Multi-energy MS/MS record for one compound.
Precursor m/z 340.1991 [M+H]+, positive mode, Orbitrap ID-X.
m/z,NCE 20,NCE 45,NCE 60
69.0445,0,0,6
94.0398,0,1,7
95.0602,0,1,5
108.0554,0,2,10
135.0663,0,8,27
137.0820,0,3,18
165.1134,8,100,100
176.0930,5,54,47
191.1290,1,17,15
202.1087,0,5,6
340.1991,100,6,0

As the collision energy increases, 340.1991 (C16H22N9+) gives way to 165.1134 (C8H13N4+) as the dominant ion.
{"formula": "C16H21N9", "smiles": "CCNc1ccnc(N2CCN(c3nccn4c(C)nnc34)CC2)n1"}
